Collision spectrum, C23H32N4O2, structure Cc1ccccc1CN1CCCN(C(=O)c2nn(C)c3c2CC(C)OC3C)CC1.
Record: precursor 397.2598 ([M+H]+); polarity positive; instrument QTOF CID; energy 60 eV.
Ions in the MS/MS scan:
(77.0388, 14) "C6H5+"
(79.0545, 13) "C6H7+"
(103.0545, 11) "C8H7+"
(105.0702, 100) "C8H9+"
(148.0879, 2) "C8H10N3+"
(149.0712, 34) "C8H9N2O+"
(192.1134, 3) "C10H14N3O+"
(193.0976, 22) "C10H13N2O2+"
